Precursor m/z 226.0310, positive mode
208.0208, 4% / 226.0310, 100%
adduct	[M+H]+
neutral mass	225.0237
candidate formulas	C10H5F2NO3 (-0.1 ppm), C7H10Cl2FN3 (+0.6 ppm), C6H4FN7S (+1.9 ppm), C5H6ClF2N5O (+3.7 ppm); 9 CHNOPSFCl formulas within 5 ppm
formula	C10H5F2NO3
fragments	208.0208 C10H4F2NO2+
smiles	O=C(O)c1c[nH]c2cc(F)c(F)cc2c1=O
instrument	Orbitrap ID-X
collision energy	NCE 20%
